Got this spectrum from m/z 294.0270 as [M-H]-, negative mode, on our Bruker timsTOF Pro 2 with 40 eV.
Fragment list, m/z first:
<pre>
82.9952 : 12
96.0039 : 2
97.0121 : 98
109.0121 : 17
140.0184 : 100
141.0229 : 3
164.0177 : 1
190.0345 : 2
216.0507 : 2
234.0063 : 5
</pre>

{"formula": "C13H13NO3S2", "name": "3-[(4-methylthiophen-3-yl)formamido]-3-(thiophen-2-yl)propanoic acid", "smiles": "Cc1cscc1C(=O)NC(CC(=O)O)c1cccs1"}
